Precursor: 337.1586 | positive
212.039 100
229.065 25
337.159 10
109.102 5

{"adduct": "[M+H]+", "formula": "C17H24N2O3S", "smiles": "Cc1ccc(C(=O)NC2CC23CCCCC3)cc1NS(C)(=O)=O", "instrument": "Bruker timsTOF Pro 2", "collision_energy": "20 eV", "ccs": "184.0"}
